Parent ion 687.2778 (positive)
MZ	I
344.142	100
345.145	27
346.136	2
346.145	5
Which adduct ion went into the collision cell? [2M+H]+
Monoisotopic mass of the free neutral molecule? 343.1354
Molecular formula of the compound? C18H21N3O2S
MS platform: Bruker timsTOF Pro 2
CE: 20 eV
CCS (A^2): 254.0
